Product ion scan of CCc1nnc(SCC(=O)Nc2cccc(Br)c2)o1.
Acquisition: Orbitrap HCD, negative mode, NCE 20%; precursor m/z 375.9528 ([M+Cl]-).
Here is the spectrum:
112.0510: 8%, 129.0120: 9%, 265.9925: 43%, 283.9489: 11%, 339.9753: 100% C12H11BrN3O2S-
